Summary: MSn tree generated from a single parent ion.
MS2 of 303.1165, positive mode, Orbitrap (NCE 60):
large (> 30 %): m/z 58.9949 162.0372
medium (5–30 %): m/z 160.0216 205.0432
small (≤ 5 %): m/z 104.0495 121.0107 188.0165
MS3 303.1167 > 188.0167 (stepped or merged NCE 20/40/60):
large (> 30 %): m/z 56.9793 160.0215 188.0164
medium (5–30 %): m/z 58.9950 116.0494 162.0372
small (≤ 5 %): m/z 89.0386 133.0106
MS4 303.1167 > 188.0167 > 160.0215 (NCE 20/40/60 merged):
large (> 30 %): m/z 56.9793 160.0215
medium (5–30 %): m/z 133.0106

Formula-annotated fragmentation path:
C16H19N2O2S+ -(C6H13NO)-> C10H6NOS+ -(CO)-> C9H6NS+
Adduct: [M+H]+
Formula: C16H18N2O2S
Smiles: CC1(NC(=O)c2cnc(-c3ccccc3)s2)CCOCC1
